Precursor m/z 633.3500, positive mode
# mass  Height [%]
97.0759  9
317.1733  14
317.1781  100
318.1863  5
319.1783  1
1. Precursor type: [2M+H]+
2. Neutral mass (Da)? 316.1699
3. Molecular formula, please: C17H21FN4O
4. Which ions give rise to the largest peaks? 97.0759 C5H9N2+
5. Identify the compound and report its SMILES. N(Cc1cnn(C)c1C)C(=O)N1CCCC1c1ccc(F)cc1
6. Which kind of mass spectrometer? Bruker timsTOF Pro 2
7. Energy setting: 20 eV
8. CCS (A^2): 238.9
